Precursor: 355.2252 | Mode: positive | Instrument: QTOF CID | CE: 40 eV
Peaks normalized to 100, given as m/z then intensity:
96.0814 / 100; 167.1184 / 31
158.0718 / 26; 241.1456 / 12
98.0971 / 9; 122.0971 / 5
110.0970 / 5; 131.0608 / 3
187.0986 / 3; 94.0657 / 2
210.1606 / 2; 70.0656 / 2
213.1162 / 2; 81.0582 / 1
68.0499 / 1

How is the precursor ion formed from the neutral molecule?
[M+H]+
Formula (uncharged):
C19H26N6O
Groups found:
amide; tertiary amine; benzene ring; piperidine; pyrrolidine
Annotated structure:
NC(=O)C1CCCN1C1CCN(Cc2ncnn2-c2ccccc2)CC1
